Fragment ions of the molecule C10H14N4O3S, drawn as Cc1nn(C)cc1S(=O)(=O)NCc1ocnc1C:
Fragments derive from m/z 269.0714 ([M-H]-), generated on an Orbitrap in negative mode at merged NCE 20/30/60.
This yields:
41.003 5
54.034 7 C3H4N-
55.018 6
63.962 4 O2S-
77.965 10 NO2S-
79.981 4 H2NO2S-
82.029 31 C4H4NO-
95.061 27 C5H7N2-
159.023 65 C5H7N2O2S-
174.033 99 C5H8N3O2S-
186.033 4 C6H8N3O2S-
269.071 100 C10H13N4O3S-
